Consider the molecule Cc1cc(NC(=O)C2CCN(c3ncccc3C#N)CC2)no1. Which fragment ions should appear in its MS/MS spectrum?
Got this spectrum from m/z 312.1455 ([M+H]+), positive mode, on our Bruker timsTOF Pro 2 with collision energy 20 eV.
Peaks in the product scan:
	132.0560 = 135
	186.1033 = 341
	214.0980 = 1000
	267.0950 = 24
	312.1464 = 70
